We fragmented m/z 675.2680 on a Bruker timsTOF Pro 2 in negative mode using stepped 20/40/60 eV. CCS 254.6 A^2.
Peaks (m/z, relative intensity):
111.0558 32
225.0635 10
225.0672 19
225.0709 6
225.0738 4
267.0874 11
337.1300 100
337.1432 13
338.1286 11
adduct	[2M-H]-
formula	C18H18N4O3
smiles	CCCc1nc(C(NC(=O)c2ccc(O)nc2)c2ccccc2)no1
